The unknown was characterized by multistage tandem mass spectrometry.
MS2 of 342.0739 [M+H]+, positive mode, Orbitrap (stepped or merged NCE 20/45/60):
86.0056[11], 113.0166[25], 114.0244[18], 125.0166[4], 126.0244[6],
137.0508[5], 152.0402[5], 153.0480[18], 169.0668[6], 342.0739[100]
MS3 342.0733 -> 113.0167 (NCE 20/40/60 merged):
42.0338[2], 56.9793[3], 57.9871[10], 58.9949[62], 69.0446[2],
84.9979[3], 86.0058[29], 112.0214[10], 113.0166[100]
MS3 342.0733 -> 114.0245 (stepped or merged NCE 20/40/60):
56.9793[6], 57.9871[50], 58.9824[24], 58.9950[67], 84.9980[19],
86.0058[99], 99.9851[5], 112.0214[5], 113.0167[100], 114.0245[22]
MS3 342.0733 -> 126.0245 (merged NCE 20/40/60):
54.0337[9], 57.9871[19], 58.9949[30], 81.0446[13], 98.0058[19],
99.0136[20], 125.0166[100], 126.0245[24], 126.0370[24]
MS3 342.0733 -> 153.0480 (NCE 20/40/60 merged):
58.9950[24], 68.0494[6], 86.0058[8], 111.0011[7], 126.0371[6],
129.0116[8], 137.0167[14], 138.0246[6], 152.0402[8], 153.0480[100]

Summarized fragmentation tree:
C14H17FN3O2S2+ -(C10H12FNO2S)-> C4H5N2S+
C14H17FN3O2S2+ -(C10H11FNO2S)-> C4H6N2S+
C14H17FN3O2S2+ -(C9H11FNO2S)-> C5H6N2S+
C14H17FN3O2S2+ -(C7H8FNO2S)-> C7H9N2S+
Q: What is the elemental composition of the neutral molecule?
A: C14H16FN3O2S2
Q: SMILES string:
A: Cc1cc(S(=O)(=O)NC2CCN(c3nccs3)C2)ccc1F
